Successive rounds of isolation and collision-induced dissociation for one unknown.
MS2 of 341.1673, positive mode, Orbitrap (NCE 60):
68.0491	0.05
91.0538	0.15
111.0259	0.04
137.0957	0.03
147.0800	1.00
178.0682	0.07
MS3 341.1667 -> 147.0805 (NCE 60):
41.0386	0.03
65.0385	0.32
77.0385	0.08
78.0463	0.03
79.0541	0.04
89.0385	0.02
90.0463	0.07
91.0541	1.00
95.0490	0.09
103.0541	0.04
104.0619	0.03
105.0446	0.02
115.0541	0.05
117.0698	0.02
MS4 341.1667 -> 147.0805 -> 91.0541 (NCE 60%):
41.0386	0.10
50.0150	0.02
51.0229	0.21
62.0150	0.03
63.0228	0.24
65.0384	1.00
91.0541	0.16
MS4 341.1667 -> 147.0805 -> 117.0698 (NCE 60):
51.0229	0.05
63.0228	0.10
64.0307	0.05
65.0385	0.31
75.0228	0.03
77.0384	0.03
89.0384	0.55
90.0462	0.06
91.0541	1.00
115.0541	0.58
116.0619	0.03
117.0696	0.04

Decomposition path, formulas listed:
C20H25N2OS+ -(C10H14N2S)-> C10H11O+ -(C3H4O)-> C7H7+
C20H25N2OS+ -(C10H14N2S)-> C10H11O+ -(CH2O)-> C9H9+
{"adduct": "[M+H]+", "formula": "C20H24N2OS", "smiles": "CCCc1ccc(C(=O)N2CC(N3CCc4sccc4C3)C2)cc1"}
